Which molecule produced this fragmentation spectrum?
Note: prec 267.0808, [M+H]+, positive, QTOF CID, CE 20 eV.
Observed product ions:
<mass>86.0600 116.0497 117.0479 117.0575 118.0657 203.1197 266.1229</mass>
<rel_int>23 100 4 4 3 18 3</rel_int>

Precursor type [M+H]+; M(neutral) = 267.0808 - 1.0073 = 266.0735 Da.
Searched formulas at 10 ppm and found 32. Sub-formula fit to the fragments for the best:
C12H12ClFN4 +0.3 ppm, 87%
C12H14N2O3S +3.8 ppm, 98%
C10H11FN6S -5.5 ppm, 87%
C13H7FN6 +7.1 ppm, 84%
C7H12F2N6OS -9.8 ppm, 87%
Given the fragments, C12H14N2O3S is the most plausible formula (+3.8 ppm; RDBE 7).
MS2 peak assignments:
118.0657 C8H8N+, loss of C4H7NO3S
117.0575 C8H7N+, loss of C4H8NO3S
116.0497 C8H6N+, loss of C4H9NO3S
86.0600 C4H8NO+, loss of C8H7NO2S
Candidate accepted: N1(S(=O)(=O)Cc2ccccc2C#N)CCOCC1, C12H14N2O3S.
Caveat: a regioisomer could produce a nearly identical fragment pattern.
